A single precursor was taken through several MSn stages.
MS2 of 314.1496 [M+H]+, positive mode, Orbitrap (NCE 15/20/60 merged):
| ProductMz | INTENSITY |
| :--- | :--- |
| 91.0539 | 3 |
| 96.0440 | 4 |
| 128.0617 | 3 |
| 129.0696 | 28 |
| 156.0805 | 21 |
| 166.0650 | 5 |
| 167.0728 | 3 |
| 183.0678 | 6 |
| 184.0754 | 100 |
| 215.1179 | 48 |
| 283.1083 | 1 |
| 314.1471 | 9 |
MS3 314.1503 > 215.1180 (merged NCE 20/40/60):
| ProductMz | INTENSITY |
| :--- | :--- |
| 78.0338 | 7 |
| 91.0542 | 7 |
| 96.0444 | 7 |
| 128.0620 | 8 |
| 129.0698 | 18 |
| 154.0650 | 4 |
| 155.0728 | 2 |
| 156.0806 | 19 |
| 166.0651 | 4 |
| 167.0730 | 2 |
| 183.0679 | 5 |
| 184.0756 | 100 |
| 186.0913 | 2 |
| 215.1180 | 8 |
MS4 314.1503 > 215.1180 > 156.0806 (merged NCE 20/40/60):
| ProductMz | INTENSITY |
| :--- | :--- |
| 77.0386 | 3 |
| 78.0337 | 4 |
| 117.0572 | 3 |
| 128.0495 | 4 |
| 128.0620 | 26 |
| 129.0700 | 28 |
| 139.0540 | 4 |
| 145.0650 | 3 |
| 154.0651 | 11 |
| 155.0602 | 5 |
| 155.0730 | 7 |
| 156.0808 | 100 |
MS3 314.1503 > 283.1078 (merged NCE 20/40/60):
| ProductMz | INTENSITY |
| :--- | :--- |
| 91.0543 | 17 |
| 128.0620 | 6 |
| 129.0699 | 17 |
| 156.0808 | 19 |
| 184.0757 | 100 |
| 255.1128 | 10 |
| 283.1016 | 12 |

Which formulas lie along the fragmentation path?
C17H20N3O3+ -(C4H5NO2)-> C13H15N2O+ -(C2H5NO)-> C11H10N+
C17H20N3O3+ -(CH5N)-> C16H15N2O3+
Q: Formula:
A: C17H19N3O3
Q: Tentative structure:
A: CC(=O)NCC(=O)N(C)Cc1cccnc1Oc1ccccc1
Q: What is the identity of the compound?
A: 2-ACETAMIDO-N-METHYL-N-[(2-PHENOXYPYRIDIN-3-YL)METHYL]ACETAMIDE
